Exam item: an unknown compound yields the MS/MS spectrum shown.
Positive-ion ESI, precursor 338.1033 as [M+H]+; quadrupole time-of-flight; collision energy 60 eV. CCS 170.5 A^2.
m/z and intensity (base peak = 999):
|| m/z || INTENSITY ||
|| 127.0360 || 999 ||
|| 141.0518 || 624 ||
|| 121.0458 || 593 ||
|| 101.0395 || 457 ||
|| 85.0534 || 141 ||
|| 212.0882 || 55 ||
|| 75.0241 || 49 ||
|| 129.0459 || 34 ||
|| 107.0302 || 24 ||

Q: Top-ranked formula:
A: C17H17F2NO2S
Q: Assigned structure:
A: O=C(CCc1cc(F)ccc1F)NCCS(=O)c1ccccc1
